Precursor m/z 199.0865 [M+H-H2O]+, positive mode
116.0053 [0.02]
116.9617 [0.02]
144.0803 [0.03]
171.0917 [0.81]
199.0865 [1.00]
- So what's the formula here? C12H12N2O2
- Determine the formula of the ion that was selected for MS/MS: C12H11N2O+
- Anyone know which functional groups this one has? carboxylic acid, benzene ring, pyrazole
- Candidate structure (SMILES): Cn1nc(C2CC2C(=O)O)c2ccccc21
- MS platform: Orbitrap ID-X
- CE: 20% (normalized)
